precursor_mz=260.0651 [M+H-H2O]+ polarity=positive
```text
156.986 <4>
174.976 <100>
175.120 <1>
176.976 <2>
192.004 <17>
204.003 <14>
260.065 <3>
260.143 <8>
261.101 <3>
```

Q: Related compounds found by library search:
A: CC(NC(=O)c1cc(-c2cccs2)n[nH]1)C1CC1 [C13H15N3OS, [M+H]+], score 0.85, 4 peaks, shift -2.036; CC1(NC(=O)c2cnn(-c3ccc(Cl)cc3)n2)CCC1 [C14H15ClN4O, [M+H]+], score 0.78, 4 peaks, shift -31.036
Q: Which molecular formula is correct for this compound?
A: C12H14ClF2NO2
Q: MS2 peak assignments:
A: 204.003 C8H5ClF2NO+, 192.004 C7H5ClF2NO+, 174.976 C7H2ClF2O+
Q: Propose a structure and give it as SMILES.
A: CCC(O)CCNC(=O)c1cc(F)c(Cl)cc1F
Q: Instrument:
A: Bruker timsTOF Pro 2
Q: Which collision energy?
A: 20 eV
Q: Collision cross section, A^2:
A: 158.7
